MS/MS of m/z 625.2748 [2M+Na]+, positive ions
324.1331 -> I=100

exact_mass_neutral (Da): 301.1426. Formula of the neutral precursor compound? C16H19N3O3. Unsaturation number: 9. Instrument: Bruker timsTOF Pro 2. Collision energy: 40 eV. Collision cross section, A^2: 289.4.
